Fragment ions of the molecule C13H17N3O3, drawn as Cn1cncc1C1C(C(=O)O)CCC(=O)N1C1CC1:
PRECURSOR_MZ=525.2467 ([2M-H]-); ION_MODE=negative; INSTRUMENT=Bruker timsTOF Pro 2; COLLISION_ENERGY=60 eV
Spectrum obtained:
++, 5 to 30%: m/z 262.120 [C13H16N3O3-]	81.046 [C4H5N2-]
+++, over 30%: m/z 135.093 [C8H11N2-]	218.130 [C12H16N3O-]
Collision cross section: 223.0
